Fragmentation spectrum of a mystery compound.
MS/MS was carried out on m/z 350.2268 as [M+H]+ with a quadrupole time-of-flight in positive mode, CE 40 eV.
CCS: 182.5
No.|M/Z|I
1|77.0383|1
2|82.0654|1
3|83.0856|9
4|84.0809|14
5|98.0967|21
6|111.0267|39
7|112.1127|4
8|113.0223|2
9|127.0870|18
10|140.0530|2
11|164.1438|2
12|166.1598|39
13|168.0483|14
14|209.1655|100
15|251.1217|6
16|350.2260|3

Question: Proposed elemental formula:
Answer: C19H31N3OS
Question: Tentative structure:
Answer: CN(CCc1cccs1)C(=O)NC1CCN(CC2CCCC2)CC1
